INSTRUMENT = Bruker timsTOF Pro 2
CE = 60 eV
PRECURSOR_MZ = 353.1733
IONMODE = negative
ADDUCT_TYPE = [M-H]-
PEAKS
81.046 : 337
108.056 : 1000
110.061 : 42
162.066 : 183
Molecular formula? C18H22N6O2. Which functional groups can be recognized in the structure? amide, lactam, imidazole, pyrimidine. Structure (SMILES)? Cc1ncc(NC(=O)C2CCC(=O)N(C3CC3)C2c2nccn2C)cn1. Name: (2S,3S)-1-cyclopropyl-2-(1-methyl-1H-imidazol-2-yl)-N-(2-methylpyrimidin-5-yl)-6-oxopiperidine-3-carboxamide.
